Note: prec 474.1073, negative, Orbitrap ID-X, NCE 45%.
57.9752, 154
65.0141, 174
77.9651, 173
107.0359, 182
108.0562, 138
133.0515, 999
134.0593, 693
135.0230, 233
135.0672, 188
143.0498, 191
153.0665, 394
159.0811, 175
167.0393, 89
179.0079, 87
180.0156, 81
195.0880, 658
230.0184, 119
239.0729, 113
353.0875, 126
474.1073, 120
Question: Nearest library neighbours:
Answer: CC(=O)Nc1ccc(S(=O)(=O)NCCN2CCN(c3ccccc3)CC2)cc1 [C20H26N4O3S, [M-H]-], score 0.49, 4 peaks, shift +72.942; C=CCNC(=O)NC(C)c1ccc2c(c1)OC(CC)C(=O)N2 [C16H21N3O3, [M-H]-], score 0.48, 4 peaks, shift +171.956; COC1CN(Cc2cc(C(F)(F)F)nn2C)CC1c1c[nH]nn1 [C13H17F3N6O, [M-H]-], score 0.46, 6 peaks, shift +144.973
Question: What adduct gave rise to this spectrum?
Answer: [M-H]-
Question: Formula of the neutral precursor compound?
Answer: C18H23F2N5O4S2
Question: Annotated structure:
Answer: c1cc(F)c(F)c(CSc2nc(NC(C)C(O)CO)cc(NS(=O)(=O)N3CCC3)n2)c1
